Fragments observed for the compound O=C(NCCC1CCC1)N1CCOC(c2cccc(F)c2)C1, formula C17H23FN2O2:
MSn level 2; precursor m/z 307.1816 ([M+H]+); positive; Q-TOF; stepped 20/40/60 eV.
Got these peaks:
91.055	4
103.055	5
109.045	12
118.066	5
123.061	4
127.055	3
135.054	5
136.056	6
137.066	7
138.072	9
146.052	4
147.060	5
148.057	5
164.088	9
182.098	100
307.183	26
CCS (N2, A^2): 177.0
